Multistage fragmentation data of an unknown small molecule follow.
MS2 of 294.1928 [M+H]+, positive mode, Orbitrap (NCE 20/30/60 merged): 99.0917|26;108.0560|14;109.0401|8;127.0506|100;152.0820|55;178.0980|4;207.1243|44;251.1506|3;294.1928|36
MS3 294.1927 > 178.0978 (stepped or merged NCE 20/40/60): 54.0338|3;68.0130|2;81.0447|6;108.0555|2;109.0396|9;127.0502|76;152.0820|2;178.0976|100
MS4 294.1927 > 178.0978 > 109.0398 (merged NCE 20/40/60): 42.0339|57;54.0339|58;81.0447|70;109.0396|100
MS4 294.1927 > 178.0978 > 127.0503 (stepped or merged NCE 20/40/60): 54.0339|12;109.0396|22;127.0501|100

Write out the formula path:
C14H24N5O2+ -(C5H12N2O)-> C9H12N3O+ -(C4H7N)-> C5H5N2O+
{"formula": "C14H23N5O2", "smiles": "CC(C)NC(=O)CN1CCN(C(=O)c2cn(C)cn2)CC1"}
